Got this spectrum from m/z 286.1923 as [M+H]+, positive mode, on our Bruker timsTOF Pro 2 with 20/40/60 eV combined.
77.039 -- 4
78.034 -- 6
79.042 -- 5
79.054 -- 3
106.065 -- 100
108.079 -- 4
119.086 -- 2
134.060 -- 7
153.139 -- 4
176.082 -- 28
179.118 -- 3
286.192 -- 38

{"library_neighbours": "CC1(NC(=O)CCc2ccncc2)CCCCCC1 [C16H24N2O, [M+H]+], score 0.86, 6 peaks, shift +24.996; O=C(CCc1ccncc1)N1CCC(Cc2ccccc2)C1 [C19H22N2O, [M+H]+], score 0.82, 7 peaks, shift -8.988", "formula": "C17H23N3O", "fragments": "176.082 C9H10N3O+, 134.060 C8H8NO+, 106.065 C7H8N+, 79.042 C5H5N+, 78.034 C5H4N+", "smiles": "c1(C2CC(C)CC(C)C2)noc(C(C)c2cccnc2)n1", "name": "3-{1-[3-(3,5-dimethylcyclohexyl)-1,2,4-oxadiazol-5-yl]ethyl}pyridine"}
